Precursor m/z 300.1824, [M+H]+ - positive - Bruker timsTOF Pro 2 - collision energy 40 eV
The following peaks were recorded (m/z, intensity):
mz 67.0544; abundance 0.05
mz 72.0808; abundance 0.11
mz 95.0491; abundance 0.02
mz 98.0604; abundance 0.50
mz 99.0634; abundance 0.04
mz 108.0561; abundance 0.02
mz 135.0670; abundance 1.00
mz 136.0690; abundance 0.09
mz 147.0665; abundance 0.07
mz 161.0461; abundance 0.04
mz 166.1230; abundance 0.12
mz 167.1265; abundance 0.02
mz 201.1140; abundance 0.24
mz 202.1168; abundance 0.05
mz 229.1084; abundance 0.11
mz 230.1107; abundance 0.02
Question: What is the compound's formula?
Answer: C16H21N5O
Question: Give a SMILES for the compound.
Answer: Cc1cc(C#N)nc(NC2CCC(C(=O)N3CCCC3)C2)n1
